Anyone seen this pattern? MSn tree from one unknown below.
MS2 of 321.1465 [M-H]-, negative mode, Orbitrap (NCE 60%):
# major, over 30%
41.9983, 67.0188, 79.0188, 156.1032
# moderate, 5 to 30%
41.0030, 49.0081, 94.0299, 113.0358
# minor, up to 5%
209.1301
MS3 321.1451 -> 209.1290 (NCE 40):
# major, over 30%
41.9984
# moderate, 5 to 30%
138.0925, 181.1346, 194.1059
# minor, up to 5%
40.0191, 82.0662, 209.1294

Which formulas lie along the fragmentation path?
C16H21N2O5- -(C5H4O3)-> C11H17N2O2-
Q: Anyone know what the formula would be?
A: C16H22N2O5
Q: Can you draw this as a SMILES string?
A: CC(NC(=O)c1ccco1)C(=O)N1CCCC(CCC(=O)O)C1
